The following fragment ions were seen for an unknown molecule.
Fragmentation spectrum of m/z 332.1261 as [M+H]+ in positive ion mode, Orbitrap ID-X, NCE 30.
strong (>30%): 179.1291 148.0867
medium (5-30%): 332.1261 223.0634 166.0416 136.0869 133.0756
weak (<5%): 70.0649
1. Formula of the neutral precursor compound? C16H18ClN5O
2. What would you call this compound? 1-(2-chlorophenyl)-3-methyl-3-[1-(6-methylpyridazin-3-yl)azetidin-3-yl]urea
3. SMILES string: C1(N(C)C(=O)Nc2ccccc2Cl)CN(c2ccc(C)nn2)C1
